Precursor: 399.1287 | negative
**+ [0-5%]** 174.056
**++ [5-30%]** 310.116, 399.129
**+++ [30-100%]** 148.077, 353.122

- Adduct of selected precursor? [M+HCOO]-
- Candidate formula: C16H17F3N4O2
- Parent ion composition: C17H18F3N4O4-
- Which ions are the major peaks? 353.122 C16H16F3N4O2-; 148.077 C9H10NO-
- Neutral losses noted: CH2O2 (formic acid from the adduct) to 353.122
- Suggested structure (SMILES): CC1Oc2ccccc2C1NC(=O)NCc1cn(C)nc1C(F)(F)F
- Instrument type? Bruker timsTOF Pro 2
- Energy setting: 20 eV
- Collision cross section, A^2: 202.8
